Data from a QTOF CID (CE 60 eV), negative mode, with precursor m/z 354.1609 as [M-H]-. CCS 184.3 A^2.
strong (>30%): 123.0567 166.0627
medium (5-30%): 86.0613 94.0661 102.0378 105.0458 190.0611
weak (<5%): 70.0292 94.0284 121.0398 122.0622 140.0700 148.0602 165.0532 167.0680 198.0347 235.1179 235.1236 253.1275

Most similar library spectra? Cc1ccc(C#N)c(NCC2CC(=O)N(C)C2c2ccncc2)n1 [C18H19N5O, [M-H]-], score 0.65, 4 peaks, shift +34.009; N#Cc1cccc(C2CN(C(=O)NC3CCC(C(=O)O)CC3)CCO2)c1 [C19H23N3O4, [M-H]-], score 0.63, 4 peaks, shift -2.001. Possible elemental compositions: C15H25N5O3S (+1.0 ppm), C13H30N3O4PS (-3.6 ppm), C11H24F2N7O2P (-4.3 ppm), C16H26N3O4P (+5.9 ppm); 45 CHNOPSFCl formulas within 10 ppm. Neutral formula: C15H25N5O3S. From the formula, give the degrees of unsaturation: 6. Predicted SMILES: C1CN(C(=O)Nc2nnc(CCC)s2)CC(O)(CC(=O)N(C)C)C1.
